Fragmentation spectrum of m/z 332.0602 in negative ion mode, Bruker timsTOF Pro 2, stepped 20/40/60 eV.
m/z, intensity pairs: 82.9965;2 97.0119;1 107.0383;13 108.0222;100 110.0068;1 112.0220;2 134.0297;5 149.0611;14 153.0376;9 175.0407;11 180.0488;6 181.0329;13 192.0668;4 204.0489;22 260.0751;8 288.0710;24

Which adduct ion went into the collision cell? [M-H]-
Which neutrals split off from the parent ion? CO2 (carbon dioxide) to 288.0710
What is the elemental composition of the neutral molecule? C16H15NO5S
In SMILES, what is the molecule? O=C(O)c1ccc(CNC(=O)C2Oc3ccccc3OC2C)s1
